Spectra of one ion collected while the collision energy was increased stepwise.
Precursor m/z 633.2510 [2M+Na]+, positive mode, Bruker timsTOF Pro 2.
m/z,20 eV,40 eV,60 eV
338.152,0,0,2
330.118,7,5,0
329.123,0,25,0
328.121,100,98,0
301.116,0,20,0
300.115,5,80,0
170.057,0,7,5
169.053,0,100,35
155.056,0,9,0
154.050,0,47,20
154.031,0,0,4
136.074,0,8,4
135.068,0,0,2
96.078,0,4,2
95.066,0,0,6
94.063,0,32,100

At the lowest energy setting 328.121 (C14H19N5NaOS+) is the base peak; at the highest, 94.063 (C4H9NNa+) is.
- Major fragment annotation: 328.121 C14H19N5NaOS+, 94.063 C4H9NNa+
- Molecular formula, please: C14H19N5OS
- Compound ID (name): N-(butan-2-yl)-2-{[1-(4-methylphenyl)-1H-1,2,3,4-tetrazol-5-yl]sulfanyl}acetamide
- Structure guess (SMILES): CCC(C)NC(=O)CSc1nnnn1-c1ccc(C)cc1
